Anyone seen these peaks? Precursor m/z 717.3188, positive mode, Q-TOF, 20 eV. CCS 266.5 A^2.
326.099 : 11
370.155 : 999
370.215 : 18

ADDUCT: [2M+Na]+
NEUTRAL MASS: 347.1645
FORMULA: C18H22FN3O3
PRECURSOR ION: C36H44F2N6NaO6+
